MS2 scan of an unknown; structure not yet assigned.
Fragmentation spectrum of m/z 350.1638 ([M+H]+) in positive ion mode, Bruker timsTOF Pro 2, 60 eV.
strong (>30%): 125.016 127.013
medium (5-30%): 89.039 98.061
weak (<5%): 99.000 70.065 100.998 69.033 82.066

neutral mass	349.1557
precursor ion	C18H25ClN3O2+
fragments	125.016 C7H6Cl+, 98.061 C5H8NO+, 89.039 C7H5+
diagnostic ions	125.016 = chlorobenzyl, 70.065 = pyrrolinium (proline/pyrrolidine immonium)
formula	C18H24ClN3O2
groups	amide; lactam; tertiary amine; benzene ring; piperidine; aryl chloride
smiles	O=C(CN1CCCC1=O)NC1CCN(Cc2ccc(Cl)cc2)CC1
